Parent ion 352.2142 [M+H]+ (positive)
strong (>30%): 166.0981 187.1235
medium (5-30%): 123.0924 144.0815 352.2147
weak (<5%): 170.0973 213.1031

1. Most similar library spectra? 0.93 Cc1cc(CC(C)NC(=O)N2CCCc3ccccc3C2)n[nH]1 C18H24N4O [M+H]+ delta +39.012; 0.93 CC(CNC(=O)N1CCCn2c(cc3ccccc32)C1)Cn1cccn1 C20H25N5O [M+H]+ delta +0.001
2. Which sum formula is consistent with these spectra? C20H25N5O
3. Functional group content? urea; benzene ring; indole; pyrazole
4. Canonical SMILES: Cc1cc(CC(C)NC(=O)N2CCCn3c(cc4ccccc43)C2)n[nH]1
5. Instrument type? Bruker timsTOF Pro 2
6. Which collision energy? 20 eV
7. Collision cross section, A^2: 175.7
